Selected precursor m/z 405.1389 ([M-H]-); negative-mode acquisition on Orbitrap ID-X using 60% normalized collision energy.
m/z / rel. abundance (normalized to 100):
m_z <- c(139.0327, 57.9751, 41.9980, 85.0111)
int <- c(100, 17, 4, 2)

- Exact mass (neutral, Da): 406.1463
- From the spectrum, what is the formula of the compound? C22H22N4O2S
- Assign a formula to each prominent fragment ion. 41.9980 CNO-
- Which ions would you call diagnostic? 41.9980 = cyanate
- Top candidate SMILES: Cc1cc(C)nc(SCc2ccc(C(=O)NCCc3c[nH]c4ccccc34)o2)n1
